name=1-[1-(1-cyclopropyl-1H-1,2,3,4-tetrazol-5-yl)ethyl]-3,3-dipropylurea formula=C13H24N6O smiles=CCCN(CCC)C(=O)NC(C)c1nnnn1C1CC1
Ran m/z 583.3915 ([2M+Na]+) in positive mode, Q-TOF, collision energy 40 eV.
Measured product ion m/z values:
193.1317 10 C9H18N2NaO+
202.0701 15 C7H9N5NaO+
220.1426 12
303.1906 100 C13H24N6NaO+
CCS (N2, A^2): 241.0
